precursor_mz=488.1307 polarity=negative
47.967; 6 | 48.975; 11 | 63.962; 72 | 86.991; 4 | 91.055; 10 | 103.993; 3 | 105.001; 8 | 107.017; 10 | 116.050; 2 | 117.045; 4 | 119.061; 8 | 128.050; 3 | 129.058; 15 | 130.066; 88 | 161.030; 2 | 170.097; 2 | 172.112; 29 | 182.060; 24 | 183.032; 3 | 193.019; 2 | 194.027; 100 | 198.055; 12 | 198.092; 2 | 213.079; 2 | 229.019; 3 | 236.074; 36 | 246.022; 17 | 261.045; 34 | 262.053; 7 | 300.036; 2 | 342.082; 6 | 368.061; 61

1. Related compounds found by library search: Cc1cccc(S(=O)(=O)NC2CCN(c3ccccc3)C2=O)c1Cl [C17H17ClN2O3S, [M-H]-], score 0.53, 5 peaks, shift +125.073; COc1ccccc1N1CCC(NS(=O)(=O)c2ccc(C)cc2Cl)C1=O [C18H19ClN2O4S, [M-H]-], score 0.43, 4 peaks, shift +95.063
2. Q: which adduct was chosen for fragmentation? [M-H]-
3. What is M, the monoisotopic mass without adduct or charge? 489.1392
4. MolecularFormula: C23H27N3O5S2
5. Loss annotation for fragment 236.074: C11H12N2O3S
6. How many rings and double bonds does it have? 12
7. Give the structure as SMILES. CCCS(=O)(=O)c1c(S(=O)(=O)CCC)c2c(C)cccn2c1C(=O)NN=Cc1ccccc1
8. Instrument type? Orbitrap ID-X, MSn scans merged into one pseudo-MS2
9. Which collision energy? merged NCE 20/30/40/60
